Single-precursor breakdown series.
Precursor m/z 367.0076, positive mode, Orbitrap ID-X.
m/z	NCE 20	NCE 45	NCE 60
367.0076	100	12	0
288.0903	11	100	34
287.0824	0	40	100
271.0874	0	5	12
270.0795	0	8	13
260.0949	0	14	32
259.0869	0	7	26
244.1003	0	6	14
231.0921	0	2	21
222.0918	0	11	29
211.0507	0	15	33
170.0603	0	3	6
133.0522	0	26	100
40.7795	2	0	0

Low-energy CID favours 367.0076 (C18H12BrN2O2+), whereas high-energy CID favours 287.0824 (C18H11N2O2+).
1. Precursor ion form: [M+H]+
2. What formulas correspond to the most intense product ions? 288.0903 C18H12N2O2+, 287.0824 C18H11N2O2+, 271.0874 C18H11N2O+, 270.0795 C18H10N2O+, 260.0949 C17H12N2O+, 259.0869 C17H11N2O+, 244.1003 C17H12N2+, 211.0507 C12H7N2O2+
3. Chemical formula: C18H11BrN2O2
4. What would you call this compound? TCS PIM-1 1
5. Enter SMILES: N#Cc1c(-c2ccccc2)cc(-c2cc(Br)ccc2O)[nH]c1=O
